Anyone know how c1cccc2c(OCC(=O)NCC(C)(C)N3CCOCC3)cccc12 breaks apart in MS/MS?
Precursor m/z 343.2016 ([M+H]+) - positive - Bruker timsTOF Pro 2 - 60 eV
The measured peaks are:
129.0703 999 C10H9+
127.0547 610 C10H7+
157.0653 544 C11H9O+
128.0622 478 C10H8+
88.0762 281 C4H10NO+
98.0603 167 C5H8NO+
144.0575 135 C10H8O+
70.0654 110 C4H8N+
